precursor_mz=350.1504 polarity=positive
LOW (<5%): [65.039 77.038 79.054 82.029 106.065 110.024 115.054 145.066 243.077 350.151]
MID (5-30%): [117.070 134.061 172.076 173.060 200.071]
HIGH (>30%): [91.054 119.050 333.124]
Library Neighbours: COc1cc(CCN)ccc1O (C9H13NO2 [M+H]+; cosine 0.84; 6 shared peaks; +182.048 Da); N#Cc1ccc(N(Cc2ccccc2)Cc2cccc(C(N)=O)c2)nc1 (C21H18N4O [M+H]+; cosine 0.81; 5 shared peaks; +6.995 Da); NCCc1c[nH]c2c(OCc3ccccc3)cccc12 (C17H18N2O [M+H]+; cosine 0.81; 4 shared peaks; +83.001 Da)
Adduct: [M+H]+
Candidate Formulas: C20H19N3O3 (+1.4 ppm), C14H25Cl2N5O (-1.4 ppm), C13H27F3NO2PS (-6.0 ppm); 64 CHNOPSFCl formulas within 10 ppm
Formula: C20H19N3O3
Fragments: 333.124 C20H17N2O3+, 119.050 C8H7O+, 91.054 C7H7+
Smiles: Cc1ncoc1C(=O)N(Cc1ccccc1)Cc1cccc(C(N)=O)c1
Instrument: Bruker timsTOF Pro 2
Collision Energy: 20/40/60 eV combined
Ccs: 177.5
